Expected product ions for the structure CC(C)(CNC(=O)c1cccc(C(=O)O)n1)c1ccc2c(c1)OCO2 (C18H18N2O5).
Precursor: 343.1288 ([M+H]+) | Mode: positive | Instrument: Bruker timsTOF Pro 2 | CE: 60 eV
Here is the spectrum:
#m/z, norm. int., label
135.0447, 999, 
91.0548, 520, 
122.0262, 410, C6H4NO2+
77.0395, 293, C6H5+
94.0295, 247, C5H4NO+
78.0350, 199, C5H4N+
119.0862, 168, C9H11+
121.0400, 141, C6H5N2O+
104.0138, 129, C6H2NO+
79.0550, 125, C6H7+
117.0705, 101, C9H9+
105.0342, 100, C7H5O+
121.0292, 83, C7H5O2+
103.0548, 75, C8H7+
107.0497, 50, C7H7O+
104.0624, 47, C8H8+
147.0809, 46, C10H11O+
157.0764, 43, C10H9N2+
119.0497, 42, C8H7O+
103.0305, 40, C6H3N2+
CCS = 183.2
